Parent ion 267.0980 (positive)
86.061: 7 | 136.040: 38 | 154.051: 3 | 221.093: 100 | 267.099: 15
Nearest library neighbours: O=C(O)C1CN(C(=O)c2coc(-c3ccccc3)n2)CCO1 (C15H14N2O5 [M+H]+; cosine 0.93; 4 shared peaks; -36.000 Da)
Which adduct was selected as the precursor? [M+H]+
Formula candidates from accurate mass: C13H18N2S2 (-1.6 ppm), C12H14N2O5 (+1.7 ppm), C11H19ClO5 (-5.2 ppm); 24 CHNOPSFCl formulas within 10 ppm
Identify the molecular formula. C12H14N2O5
Annotate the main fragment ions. 221.093 C11H13N2O3+; 136.040 C7H6NO2+; 86.061 C4H8NO+
Structural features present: carboxylic acid; amide; morpholine
Tentative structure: O=C(O)C1COCCN1C(=O)c1coc(C2CC2)n1
Instrument: Bruker timsTOF Pro 2
Energy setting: 20 eV
CCS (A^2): 158.0
